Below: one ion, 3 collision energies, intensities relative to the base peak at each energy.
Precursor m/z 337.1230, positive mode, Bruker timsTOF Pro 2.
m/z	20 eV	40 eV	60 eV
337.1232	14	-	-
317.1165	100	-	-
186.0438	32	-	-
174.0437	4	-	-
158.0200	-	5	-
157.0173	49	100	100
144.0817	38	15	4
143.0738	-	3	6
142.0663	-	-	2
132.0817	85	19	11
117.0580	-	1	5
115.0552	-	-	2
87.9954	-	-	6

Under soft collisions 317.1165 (C16H18ClN4O+) leads; under hard collisions 157.0173 (C6H6ClN2O+) leads.
{"adduct": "[M+H]+", "formula": "C16H18ClFN4O", "smiles": "Cc1c(Cl)c(C(=O)N2CCC(F)(c3cccnc3)CC2)nn1C", "name": "3-[1-(4-chloro-1,5-dimethyl-1H-pyrazole-3-carbonyl)-4-fluoropiperidin-4-yl]pyridine"}
